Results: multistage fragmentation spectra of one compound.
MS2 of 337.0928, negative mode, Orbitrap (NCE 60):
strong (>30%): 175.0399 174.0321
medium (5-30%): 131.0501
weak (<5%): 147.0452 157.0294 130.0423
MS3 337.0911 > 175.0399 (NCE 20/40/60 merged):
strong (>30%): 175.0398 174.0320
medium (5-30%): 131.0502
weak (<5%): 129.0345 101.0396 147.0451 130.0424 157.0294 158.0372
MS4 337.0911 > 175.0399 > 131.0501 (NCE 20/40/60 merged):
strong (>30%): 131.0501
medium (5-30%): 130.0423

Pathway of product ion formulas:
C16H17O8- -(C6H10O5)-> C10H7O3- -(CO2)-> C9H7O-
{"adduct": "[M-H]-", "formula": "C16H18O8", "name": "alpha-Hydrojuglone 4-glucoside", "smiles": "OCC1OC(Oc2ccc(O)c3cccc(O)c23)C(O)C(O)C1O"}
